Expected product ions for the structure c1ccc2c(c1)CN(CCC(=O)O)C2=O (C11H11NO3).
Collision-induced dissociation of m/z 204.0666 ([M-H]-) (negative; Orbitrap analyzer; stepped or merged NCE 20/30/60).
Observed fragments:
mz | 41.9984 | 102.0350 | 132.0451 | 204.0663
Abundance | 6 | 6 | 100 | 12
ion | CNO- | C7H4N- | C8H6NO- | C11H10NO3-
